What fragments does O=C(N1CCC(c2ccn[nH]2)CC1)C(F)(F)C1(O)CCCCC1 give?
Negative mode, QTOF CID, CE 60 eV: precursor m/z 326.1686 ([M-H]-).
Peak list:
strong (>30%): 94.0111 [C2H2F2NO-] 106.0536 [C6H6N2-] 121.0775 [C7H9N2-]
medium (5-30%): 119.0618 [C7H7N2-]
weak (<5%): 93.0457 [C5H5N2-] 133.0782 148.0877 [C8H10N3-]
Collision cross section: 168.2
